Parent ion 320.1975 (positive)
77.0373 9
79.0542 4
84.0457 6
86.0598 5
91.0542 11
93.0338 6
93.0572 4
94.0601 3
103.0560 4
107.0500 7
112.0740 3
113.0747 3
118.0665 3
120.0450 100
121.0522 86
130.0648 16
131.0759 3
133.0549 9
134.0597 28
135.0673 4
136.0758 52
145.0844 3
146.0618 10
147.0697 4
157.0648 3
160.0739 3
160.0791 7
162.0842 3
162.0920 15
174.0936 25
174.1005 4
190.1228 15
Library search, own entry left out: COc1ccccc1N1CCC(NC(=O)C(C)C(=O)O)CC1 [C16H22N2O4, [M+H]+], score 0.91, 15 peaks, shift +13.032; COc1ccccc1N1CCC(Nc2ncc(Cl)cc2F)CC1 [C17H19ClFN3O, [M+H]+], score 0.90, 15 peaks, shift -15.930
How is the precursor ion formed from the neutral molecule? [M+H]+
What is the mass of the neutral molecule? 319.1896
Possible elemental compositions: C14H26FN3O4 (-1.6 ppm), C17H25N3O3 (+2.0 ppm), C12H26ClN7O (+4.7 ppm); 16 CHNOPSFCl formulas within 10 ppm
Formula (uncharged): C17H25N3O3
Which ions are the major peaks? 174.0936 C11H12NO+, 136.0758 C8H10NO+, 134.0597 C8H8NO+, 121.0522 C7H7NO+, 120.0450 C7H6NO+
Deduced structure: C(C)(=O)N(C)CC(=O)NC1CCN(c2ccccc2OC)CC1
Which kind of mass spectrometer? Bruker timsTOF Pro 2
Which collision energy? 60 eV
CCS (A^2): 175.4
